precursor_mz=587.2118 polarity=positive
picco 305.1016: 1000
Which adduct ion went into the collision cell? [2M+Na]+
Formula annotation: C15H14N4O2
Elemental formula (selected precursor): C30H28N8NaO4+
Q: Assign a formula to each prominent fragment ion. 305.1016 C15H14N4NaO2+
Anyone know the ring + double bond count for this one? 11
Instrument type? Bruker timsTOF Pro 2
CE: stepped 20/40/60 eV
CCS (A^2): 251.5
